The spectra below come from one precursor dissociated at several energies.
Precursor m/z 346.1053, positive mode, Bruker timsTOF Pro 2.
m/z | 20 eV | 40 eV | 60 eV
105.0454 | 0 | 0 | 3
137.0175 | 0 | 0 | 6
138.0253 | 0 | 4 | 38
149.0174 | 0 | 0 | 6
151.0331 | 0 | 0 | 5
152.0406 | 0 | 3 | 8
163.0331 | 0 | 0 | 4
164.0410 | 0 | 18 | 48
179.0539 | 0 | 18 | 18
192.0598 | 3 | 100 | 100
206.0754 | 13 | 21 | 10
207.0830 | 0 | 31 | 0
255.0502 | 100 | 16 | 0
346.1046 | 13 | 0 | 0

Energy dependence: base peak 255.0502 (C10H13N3OS2+) at low CE -> 192.0598 (C9H10N3S+) at high CE.
{"adduct": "[M+H]+", "formula": "C17H19N3OS2", "smiles": "Cc1nc(NCCS(=O)Cc2ccccc2)c2c(C)csc2n1", "name": "2,5-dimethyl-N-(2-phenylmethanesulfinylethyl)thieno[2,3-d]pyrimidin-4-amine"}
